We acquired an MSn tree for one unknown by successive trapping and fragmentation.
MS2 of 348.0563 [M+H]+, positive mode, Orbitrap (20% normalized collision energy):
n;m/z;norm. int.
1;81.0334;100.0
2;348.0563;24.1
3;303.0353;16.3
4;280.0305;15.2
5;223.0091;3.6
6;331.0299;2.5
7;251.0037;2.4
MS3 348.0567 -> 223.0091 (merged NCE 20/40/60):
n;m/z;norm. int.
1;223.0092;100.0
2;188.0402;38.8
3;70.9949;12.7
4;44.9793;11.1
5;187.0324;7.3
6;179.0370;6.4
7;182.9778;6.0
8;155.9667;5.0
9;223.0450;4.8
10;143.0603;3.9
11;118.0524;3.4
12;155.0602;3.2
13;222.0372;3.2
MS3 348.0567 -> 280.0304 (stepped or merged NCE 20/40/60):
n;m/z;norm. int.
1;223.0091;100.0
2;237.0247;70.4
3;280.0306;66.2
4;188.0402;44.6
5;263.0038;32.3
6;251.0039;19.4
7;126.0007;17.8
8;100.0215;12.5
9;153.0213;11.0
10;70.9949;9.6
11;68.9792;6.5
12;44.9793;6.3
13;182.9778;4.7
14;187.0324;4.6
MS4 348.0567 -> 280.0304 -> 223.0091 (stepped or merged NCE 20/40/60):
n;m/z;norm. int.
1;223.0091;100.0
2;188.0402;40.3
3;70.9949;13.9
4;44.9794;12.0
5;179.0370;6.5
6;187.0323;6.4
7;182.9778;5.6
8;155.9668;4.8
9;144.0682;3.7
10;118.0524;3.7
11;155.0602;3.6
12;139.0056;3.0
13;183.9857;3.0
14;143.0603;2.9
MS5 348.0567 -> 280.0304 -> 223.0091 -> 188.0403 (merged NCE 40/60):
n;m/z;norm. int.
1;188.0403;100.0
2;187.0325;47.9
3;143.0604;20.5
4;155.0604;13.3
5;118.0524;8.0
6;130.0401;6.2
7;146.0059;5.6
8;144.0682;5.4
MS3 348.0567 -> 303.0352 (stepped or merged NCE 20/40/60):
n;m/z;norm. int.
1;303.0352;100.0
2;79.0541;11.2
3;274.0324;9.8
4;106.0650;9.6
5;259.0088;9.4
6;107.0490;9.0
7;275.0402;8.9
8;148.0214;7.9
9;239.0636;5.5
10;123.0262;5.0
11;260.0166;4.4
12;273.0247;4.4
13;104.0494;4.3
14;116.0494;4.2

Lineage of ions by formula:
C16H15ClN3O2S+ -(C6H7NO2)-> C10H8ClN2S+
C16H15ClN3O2S+ -(C4H4O)-> C12H11ClN3OS+ -(C2H3NO)-> C10H8ClN2S+ -(Cl)-> C10H8N2S+
C16H15ClN3O2S+ -(CH3NO)-> C15H12ClN2OS+
1. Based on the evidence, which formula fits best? C16H14ClN3O2S
2. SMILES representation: O=C(Cc1csc(Nc2cccc(Cl)c2)n1)NCc1ccco1
